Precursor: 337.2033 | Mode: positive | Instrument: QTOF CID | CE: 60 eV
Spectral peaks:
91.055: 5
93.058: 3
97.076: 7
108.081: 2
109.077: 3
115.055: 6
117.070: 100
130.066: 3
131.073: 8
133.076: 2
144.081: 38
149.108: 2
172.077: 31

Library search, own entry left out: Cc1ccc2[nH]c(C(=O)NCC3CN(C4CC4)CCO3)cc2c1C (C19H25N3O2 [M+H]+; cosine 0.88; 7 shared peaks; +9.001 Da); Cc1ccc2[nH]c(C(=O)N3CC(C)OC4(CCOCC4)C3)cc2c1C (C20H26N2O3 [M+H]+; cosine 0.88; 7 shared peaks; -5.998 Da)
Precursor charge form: [M+H]+
Which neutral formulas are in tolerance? C20H24N4O (+3.0 ppm), C12H25F5N4O (+3.5 ppm), C10H22F2N10O (+4.2 ppm), C17H34ClO2P (-7.4 ppm); 24 CHNOPSFCl formulas within 10 ppm
So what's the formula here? C20H24N4O
Assigned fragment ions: 172.077 C11H10NO+, 144.081 C10H10N+, 131.073 C9H9N+
Give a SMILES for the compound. Cc1cc(C)c2cc(C(=O)N3CCCC3c3cn(C)nc3C)[nH]c2c1
What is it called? 2-[2-(1,3-dimethyl-1H-pyrazol-4-yl)pyrrolidine-1-carbonyl]-4,6-dimethyl-1H-indole
